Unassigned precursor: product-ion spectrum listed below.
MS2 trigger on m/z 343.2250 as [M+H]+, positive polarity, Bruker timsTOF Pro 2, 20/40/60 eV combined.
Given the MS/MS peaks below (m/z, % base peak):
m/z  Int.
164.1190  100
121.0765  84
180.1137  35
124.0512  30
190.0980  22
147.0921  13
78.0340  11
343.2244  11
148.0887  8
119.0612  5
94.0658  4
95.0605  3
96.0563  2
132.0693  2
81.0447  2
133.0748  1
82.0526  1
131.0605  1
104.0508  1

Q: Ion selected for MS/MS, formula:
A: C18H27N6O+
Q: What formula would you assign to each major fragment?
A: 190.0980 C10H12N3O+; 180.1137 C9H14N3O+; 164.1190 C9H14N3+; 124.0512 C5H6N3O+; 121.0765 C7H9N2+
Q: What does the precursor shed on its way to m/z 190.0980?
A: C8H15N3
Q: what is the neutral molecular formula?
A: C18H26N6O
Q: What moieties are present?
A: aniline nitrogen, urea, pyridine, piperazine, pyrazole
Q: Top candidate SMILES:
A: CCC(C)n1ncc(NC(=O)N2CCN(c3ccccn3)CC2)c1C
Q: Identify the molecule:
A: N-[1-(butan-2-yl)-5-methyl-1H-pyrazol-4-yl]-4-(pyridin-2-yl)piperazine-1-carboxamide
